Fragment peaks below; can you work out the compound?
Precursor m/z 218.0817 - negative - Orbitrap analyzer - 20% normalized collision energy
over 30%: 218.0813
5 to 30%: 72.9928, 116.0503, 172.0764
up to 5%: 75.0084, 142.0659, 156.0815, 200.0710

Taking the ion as [M-H]-, the neutral mass is 218.0817 + 1.0073 = 219.0890 Da.
How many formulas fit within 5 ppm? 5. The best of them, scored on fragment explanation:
C7H14ClN5O +1.3 ppm, 0%
C10H15F2NS -1.6 ppm, 9%
C6H14N5O2P +2.1 ppm, 49%
C12H13NO3 -2.6 ppm, 100%
No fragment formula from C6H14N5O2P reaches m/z 72.9928, yet C12H13NO3 explains it as C2HO3-.
Fragment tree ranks C12H13NO3 first (-2.6 ppm, RDBE 7).
Interpreting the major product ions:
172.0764 C11H10NO-, loss of formic acid (or H2O + CO) (CH2O2)
116.0503 C8H6N-, loss of C4H6O3
75.0084 C2H3O3-, loss of C10H9N
72.9928 C2HO3-, loss of C10H11N
Here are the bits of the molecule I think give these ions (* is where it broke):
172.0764 *C(O)C(C)c1c[nH]c2ccccc12
116.0503 *c1c[nH]c2ccccc12
75.0084 *C(O)C(=O)O
72.9928 *C(O)C(=O)O
Result: 2-hydroxy-3-(1H-indol-3-yl)butanoic acid | C12H13NO3 | O=C(O)C(O)C(C)c1c[nH]c2ccccc12
